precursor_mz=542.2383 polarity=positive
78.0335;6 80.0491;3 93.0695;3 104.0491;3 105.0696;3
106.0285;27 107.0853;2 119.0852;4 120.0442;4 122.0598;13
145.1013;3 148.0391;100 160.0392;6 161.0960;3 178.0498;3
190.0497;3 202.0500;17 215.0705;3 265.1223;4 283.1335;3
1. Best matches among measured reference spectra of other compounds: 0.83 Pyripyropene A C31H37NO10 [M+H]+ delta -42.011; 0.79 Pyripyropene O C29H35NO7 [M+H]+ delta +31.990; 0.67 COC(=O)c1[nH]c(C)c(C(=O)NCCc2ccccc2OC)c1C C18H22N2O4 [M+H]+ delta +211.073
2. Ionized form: [M+H]+
3. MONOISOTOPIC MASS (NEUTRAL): 541.2312
4. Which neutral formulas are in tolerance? C29H35NO9 (-0.3 ppm), C25H37ClF5N3S (-1.2 ppm), C23H36N5O8P (+1.6 ppm), C21H41FN5O4PS2 (-2.1 ppm), C27H40FNO5S2 (-4.0 ppm); 177 CHNOPSFCl formulas within 5 ppm
5. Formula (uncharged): C29H35NO9
6. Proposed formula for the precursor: C29H36NO9+
7. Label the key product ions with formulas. 202.0500 C11H8NO3+; 160.0392 C9H6NO2+; 78.0335 C5H4N+
8. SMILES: OC1c2c(cc(-c3cccnc3)oc2=O)OC2(C)C(O)CC3C(C)(COC(C)=O)C(OC(C)=O)CCC3(C)C12
9. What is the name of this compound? 7-deacetylpyripyropene A
10. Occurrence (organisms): Neosartorya pseudofischeri, Aspergillus fumigatus, Aspergillus fischeri
11. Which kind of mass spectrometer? Orbitrap ID-X
12. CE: NCE 60
